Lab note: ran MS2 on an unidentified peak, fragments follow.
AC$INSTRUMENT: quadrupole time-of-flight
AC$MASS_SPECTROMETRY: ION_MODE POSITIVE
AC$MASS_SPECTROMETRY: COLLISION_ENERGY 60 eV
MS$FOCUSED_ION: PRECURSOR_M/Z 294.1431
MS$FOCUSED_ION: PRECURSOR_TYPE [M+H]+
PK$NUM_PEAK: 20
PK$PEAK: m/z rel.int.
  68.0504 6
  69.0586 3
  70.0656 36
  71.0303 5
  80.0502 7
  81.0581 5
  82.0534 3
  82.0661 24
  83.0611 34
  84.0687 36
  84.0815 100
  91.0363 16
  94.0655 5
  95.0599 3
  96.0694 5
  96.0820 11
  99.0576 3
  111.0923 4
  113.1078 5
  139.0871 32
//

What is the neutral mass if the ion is [M+H]+? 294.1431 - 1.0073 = 293.1358 Da.
Formula: C12H18F3N3O2, +2.4 ppm, RDBE 4 (one of 18 candidates at 10 ppm).
MS2 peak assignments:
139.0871 C7H11N2O+, loss of C5H8F3NO
91.0363 C4H5F2+, loss of C8H14FN3O2
84.0815 C5H10N+, loss of C7H9F3N2O2
84.0687 C4H8N2+, loss of C8H11F3NO2
83.0611 C4H7N2+, loss of C8H12F3NO2
82.0661 C5H8N+, loss of C7H11F3N2O2
70.0656 C4H8N+, loss of C8H11F3N2O2
Identity: 4-cyclopropyl-3-oxo-N-(4,4,4-trifluorobutan-2-yl)piperazine-1-carboxamide, C12H18F3N3O2, structure CC(CC(F)(F)F)NC(=O)N1CCN(C2CC2)C(=O)C1.
